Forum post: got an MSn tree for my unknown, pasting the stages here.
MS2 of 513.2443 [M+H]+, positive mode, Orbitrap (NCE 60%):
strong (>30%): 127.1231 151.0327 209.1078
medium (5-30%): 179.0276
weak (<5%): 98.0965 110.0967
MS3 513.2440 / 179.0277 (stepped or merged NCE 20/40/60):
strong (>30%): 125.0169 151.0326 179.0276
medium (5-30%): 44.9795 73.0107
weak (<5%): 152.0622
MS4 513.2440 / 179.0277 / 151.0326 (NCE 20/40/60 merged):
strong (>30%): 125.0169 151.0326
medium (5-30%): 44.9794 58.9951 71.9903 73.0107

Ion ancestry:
C29H33N6OS+, minus C21H26N4 gives C8H7N2OS+, minus CO gives C7H7N2S+
formula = C29H32N6OS
smiles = Cc1cc(-c2ccc3c(c2)CCC3N2CC3(CCN(C(=O)Cc4cn5cc(C)sc5n4)CC3)C2)ncn1
